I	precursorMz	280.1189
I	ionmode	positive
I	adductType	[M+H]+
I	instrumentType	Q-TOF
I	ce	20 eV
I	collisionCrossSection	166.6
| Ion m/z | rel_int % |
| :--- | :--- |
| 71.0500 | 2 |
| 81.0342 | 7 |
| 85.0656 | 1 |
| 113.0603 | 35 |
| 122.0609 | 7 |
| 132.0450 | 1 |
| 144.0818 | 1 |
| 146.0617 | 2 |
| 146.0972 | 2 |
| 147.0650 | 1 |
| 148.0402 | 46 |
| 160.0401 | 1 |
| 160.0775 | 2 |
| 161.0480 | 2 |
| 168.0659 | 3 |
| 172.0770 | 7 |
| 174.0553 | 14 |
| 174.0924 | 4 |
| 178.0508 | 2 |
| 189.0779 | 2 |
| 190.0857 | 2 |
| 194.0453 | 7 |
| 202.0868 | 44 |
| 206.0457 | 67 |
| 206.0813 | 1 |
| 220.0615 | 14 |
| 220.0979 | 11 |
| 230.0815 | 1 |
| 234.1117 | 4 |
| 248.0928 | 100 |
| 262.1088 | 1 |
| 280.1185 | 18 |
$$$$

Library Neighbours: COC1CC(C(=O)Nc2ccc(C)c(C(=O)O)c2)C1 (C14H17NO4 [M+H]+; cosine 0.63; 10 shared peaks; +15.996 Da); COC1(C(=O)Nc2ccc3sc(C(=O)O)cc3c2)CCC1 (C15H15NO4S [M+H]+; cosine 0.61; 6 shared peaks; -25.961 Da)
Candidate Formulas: C7H15ClFN9 (-2.4 ppm), C9H18ClF4N3 (-3.3 ppm), C14H17NO5 (+3.4 ppm), C11H21NO5S (-8.7 ppm); 20 CHNOPSFCl formulas within 10 ppm
Formula: C14H17NO5
Fragments: 248.0928 C13H14NO4+; 220.0979 C12H14NO3+; 220.0615 C11H10NO4+; 206.0457 C10H8NO4+; 202.0868 C12H12NO2+; 174.0553 C10H8NO2+; 148.0402 C8H6NO2+; 113.0603 C6H9O2+
Groups: carboxylic acid, amide, methoxy, benzene ring
Name: 2-[3-(3-methoxycyclobutaneamido)phenoxy]acetic acid
Smiles: COC1CC(C(=O)Nc2cccc(OCC(=O)O)c2)C1
